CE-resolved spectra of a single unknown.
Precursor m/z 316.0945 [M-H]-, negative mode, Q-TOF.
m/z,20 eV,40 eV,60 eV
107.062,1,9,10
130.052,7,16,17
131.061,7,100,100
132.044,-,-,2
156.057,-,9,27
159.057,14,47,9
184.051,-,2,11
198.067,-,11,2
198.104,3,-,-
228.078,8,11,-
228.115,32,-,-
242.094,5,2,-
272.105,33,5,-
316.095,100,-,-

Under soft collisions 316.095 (C15H14N3O5-) leads; under hard collisions 131.061 (C8H7N2-) leads.
Q: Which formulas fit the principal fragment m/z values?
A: 272.105 C14H14N3O3-, 228.115 C13H14N3O-, 228.078 C12H10N3O2-, 198.067 C11H8N3O-, 184.051 C10H6N3O-, 159.057 C9H7N2O-, 156.057 C9H6N3-, 131.061 C8H7N2-
Q: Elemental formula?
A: C15H15N3O5
Q: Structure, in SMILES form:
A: Cc1ccn2c(=O)c(C(=O)N3CCOC(C(=O)O)C3)cnc2c1
